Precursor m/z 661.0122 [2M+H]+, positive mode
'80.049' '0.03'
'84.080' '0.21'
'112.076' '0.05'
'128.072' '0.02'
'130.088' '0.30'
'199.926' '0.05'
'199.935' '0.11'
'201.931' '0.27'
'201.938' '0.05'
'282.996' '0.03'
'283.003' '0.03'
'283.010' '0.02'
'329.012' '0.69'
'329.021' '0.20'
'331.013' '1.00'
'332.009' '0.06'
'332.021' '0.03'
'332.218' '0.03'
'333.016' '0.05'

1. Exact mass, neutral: 330.0038
2. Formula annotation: C12H15BrN2O2S
3. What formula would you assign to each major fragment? 201.931 C6H5BrNS+, 112.076 C6H10NO+, 84.080 C5H10N+
4. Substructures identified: amide, thiophene, aryl bromide
5. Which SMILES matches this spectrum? NC(=O)CN(C(=O)c1cc(Br)cs1)C1CCCC1
6. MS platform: Bruker timsTOF Pro 2
7. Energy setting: stepped 20/40/60 eV
